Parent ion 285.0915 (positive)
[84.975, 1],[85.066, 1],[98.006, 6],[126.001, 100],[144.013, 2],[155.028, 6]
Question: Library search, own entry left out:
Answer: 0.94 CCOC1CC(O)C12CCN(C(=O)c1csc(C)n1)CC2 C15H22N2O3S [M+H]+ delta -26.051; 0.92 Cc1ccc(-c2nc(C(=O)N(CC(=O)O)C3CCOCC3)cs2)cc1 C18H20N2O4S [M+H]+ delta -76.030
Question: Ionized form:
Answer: [M+H]+
Question: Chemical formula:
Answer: C12H16N2O4S
Question: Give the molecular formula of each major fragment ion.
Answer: 155.028 C6H7N2OS+, 126.001 C5H4NOS+, 98.006 C4H4NS+
Question: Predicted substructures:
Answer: carboxylic acid, amide, thiazole
Question: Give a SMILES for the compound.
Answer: Cc1nc(C(=O)N(CC(=O)O)C2CCOCC2)cs1
Question: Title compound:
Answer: 2-[1-(2-methyl-1,3-thiazol-4-yl)-N-(oxan-4-yl)formamido]acetic acid
Question: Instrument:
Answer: Bruker timsTOF Pro 2
Question: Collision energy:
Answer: 40 eV
